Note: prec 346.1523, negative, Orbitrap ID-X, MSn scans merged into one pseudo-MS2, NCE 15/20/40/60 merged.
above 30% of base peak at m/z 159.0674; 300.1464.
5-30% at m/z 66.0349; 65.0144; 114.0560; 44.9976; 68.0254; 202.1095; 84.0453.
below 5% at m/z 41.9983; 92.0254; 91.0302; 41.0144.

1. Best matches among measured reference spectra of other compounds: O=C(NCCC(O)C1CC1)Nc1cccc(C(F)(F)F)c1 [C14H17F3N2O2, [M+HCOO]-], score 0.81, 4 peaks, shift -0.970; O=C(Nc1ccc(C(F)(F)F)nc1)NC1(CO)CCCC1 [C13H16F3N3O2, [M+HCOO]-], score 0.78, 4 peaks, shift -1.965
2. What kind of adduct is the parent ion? [M+HCOO]-
3. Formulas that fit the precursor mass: C15H19N5O2 (+0.7 ppm), C12H20FN5O3 (-3.1 ppm), C10H20ClN9 (+3.6 ppm), C13H24N3O3P (-4.8 ppm); 10 CHNOPSFCl formulas within 5 ppm
4. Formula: C15H19N5O2
5. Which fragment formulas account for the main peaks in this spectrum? 300.1464 C15H18N5O2-, 159.0674 C8H7N4-, 66.0349 C4H4N-
6. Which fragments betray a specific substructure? 41.9983 = cyanate
7. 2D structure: O=C(NCCNc1cc(-n2cccc2)ncn1)C1CCCO1
